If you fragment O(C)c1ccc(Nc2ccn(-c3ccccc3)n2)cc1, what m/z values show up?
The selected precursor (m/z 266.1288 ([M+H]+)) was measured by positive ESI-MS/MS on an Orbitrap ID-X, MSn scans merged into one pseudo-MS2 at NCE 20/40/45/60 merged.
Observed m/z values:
95.0491	23 "C6H7O+"
103.0542	10
122.0600	27 "C7H8NO+"
130.0651	7
131.0604	15
158.0713	39 "C9H8N3+"
266.1287	100 "C16H16N3O+"
